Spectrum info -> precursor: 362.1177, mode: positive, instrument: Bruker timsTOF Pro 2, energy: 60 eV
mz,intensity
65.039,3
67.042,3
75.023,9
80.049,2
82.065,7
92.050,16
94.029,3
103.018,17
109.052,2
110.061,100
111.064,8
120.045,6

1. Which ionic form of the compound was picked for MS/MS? [M+H]+
2. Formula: C17H19N3O4S
3. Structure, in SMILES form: Cc1ncccc1OC1CCN(S(=O)(=O)c2cccc(C(N)=O)c2)C1
4. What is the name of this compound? 3-({3-[(2-methylpyridin-3-yl)oxy]pyrrolidin-1-yl}sulfonyl)benzamide
